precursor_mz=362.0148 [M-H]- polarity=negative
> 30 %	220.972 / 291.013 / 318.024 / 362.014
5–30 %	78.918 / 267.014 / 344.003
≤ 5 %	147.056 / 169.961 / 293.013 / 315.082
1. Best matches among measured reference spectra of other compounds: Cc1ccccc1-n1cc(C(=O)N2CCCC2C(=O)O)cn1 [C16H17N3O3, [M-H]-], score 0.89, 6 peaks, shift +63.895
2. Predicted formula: C15H14BrN3O3
3. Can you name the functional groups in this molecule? carboxylic acid, amide, benzene ring, pyrrolidine, pyrazole, aryl bromide
4. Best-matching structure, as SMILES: O=C(O)C1CCCN1C(=O)c1cnn(-c2cccc(Br)c2)c1
5. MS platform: Bruker timsTOF Pro 2
6. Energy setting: 20 eV
7. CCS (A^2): 178.5
